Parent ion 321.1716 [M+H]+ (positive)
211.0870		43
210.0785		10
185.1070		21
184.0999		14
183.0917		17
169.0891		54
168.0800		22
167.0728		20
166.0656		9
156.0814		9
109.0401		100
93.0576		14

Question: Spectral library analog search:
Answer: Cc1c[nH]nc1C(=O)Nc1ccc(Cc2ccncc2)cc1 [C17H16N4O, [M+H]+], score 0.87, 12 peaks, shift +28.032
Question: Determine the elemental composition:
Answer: C19H20N4O
Question: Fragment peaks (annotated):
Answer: 211.0870 C13H11N2O+; 169.0891 C12H11N+; 109.0401 C5H5N2O+
Question: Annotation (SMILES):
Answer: CCn1nc(C)cc1C(=O)Nc1ccc(Cc2ccncc2)cc1
Question: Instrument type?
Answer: Bruker timsTOF Pro 2
Question: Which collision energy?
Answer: 60 eV
Question: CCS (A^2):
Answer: 197.5
